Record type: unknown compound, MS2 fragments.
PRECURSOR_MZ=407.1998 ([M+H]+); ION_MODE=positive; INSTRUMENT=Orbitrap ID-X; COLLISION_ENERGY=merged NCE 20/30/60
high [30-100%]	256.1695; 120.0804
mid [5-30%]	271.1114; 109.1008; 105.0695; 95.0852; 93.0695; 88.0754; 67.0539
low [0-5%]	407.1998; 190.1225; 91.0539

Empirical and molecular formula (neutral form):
C21H30N2O4S
Propose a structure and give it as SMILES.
O=C(CC1CC2CCC1C2)NCc1ccccc1CS(=O)(=O)N1CCOCC1
